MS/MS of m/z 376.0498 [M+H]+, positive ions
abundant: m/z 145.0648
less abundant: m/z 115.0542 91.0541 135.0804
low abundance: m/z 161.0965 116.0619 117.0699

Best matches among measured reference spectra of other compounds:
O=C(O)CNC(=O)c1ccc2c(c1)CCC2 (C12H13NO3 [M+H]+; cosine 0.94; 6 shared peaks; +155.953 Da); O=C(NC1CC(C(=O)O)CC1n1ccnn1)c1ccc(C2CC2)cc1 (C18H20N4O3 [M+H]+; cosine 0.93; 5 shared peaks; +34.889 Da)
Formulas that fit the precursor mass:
C19H15Cl2NO3 (-1.0 ppm), C12H12Cl2FN7O2 (+3.1 ppm), C13H13NO12 (-3.3 ppm); 77 CHNOPSFCl formulas within 5 ppm
Q: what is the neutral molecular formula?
C19H15Cl2NO3
Proposed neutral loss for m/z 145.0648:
C9H7Cl2NO2
Signature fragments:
91.0541 = benzyl/tropylium
Inferred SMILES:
O=C(CC1(O)C(=O)Nc2c(Cl)ccc(Cl)c21)c1ccc(C2CC2)cc1
MS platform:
Orbitrap ID-X
Collision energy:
NCE 20/30/60 merged
